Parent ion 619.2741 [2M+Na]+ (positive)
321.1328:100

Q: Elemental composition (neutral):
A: C16H18N4O2
Q: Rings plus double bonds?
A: 10
Q: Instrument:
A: Bruker timsTOF Pro 2
Q: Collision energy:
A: stepped 20/40/60 eV
Q: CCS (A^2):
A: 254.4
